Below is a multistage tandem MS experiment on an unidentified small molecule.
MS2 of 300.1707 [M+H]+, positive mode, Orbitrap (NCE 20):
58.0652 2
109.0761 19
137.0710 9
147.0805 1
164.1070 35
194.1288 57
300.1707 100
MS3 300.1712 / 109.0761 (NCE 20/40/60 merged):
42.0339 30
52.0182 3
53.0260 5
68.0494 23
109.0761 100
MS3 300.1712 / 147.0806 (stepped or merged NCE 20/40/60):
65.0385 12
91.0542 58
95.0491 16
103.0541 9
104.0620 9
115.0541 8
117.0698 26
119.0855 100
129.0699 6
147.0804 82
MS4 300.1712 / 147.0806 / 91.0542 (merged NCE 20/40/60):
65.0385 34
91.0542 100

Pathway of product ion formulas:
C17H22N3O2+, minus C11H13NO2 gives C6H9N2+
C17H22N3O2+, minus C7H11N3O gives C10H11O+, minus C3H4O gives C7H7+
Identify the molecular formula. C17H21N3O2. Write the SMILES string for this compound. Cc1n[nH]c(C)c1CC(=O)N1Cc2ccccc2OC(C)C1.
